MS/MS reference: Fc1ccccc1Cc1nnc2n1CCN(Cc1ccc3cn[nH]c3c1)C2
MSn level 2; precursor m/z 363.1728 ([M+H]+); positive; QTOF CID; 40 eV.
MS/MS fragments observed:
109.0460 3 C7H6F+
131.0614 100 C8H7N2+
136.0567 2
178.0784 2 C9H9FN3+
186.1036 2 C11H12N3+
190.0786 17 C10H9FN3+
204.0941 12 C11H11FN3+
205.1005 7
231.1051 31 C12H12FN4+
233.1207 40 C12H14FN4+
363.1738 38 C20H20FN6+
CCS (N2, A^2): 190.0
